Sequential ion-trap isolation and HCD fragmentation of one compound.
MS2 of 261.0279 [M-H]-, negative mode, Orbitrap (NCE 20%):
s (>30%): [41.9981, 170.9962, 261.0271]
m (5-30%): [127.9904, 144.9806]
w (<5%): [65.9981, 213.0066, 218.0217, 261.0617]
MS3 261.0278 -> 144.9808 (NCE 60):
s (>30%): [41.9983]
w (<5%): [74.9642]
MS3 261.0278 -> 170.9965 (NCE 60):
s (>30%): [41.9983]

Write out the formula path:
C9H10ClN2O5- -(C5H8O3)-> C4H2ClN2O2-
C9H10ClN2O5- -(C3H6O3)-> C6H4ClN2O2-
Q: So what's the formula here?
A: C9H11ClN2O5
Q: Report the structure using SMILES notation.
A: O=c1[nH]c(=O)n(C2CC(O)C(CO)O2)cc1Cl
Q: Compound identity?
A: 5-Chloro-2'-deoxyuridine
